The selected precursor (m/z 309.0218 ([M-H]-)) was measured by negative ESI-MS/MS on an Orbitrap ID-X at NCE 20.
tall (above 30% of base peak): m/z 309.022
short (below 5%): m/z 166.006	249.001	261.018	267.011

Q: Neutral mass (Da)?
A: 310.0291
Q: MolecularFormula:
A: C12H11ClN4O2S
Q: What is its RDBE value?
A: 9
Q: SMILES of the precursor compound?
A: N(C(C)=O)c1ccc(Cl)cc1-c1n[nH]c(SC)nc1=O
